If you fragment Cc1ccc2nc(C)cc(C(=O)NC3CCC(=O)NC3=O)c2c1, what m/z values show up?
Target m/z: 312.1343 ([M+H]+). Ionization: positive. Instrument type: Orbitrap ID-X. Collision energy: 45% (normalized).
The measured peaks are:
156.081,56 C11H10N+
157.089,37 C11H11N+
184.076,100 C12H10NO+
201.102,39 C12H13N2O+
223.123,15 C15H15N2+
224.118,12 C14H14N3+
239.118,39 C15H15N2O+
249.102,29 C16H13N2O+
252.113,17 C15H14N3O+
284.140,19 C16H18N3O2+
294.124,23 C17H16N3O2+
312.134,15 C17H18N3O3+
